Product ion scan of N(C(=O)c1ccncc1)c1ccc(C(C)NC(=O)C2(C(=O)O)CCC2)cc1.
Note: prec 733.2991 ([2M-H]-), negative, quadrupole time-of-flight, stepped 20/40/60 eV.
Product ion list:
# Abundant (> 30 %)
322.1563 [C19H20N3O2-] / 366.1462 [C20H20N3O4-]
# Less abundant (5–30 %)
223.0876 [C14H11N2O-] / 225.1026 [C14H13N2O-] / 279.1504
